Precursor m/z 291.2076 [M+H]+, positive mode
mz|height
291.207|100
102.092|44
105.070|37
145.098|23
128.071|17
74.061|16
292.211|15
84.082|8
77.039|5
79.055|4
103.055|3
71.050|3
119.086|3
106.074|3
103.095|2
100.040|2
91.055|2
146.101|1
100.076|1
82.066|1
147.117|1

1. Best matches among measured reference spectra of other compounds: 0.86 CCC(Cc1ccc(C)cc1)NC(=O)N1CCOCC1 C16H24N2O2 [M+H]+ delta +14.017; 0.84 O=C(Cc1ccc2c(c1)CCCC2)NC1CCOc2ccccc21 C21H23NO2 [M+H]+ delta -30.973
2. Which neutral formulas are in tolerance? C14H27FN2O3 (-0.9 ppm), C15H31O3P (-2.6 ppm), C17H26N2O2 (+3.1 ppm), C16H31ClO2 (-3.2 ppm), C12H27ClN6 (+6.0 ppm); 9 CHNOPSFCl formulas within 10 ppm
3. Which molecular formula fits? C17H26N2O2
4. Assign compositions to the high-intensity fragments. 145.098 C6H13N2O2+, 128.071 C6H10NO2+, 102.092 C5H12NO+
5. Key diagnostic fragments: 77.039 = phenyl
6. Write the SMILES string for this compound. Cc1cccc(C(C)(C)CNC(=O)N(C)C2CCOC2)c1
7. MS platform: Bruker timsTOF Pro 2
8. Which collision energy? 20/40/60 eV combined
9. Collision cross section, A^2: 171.5
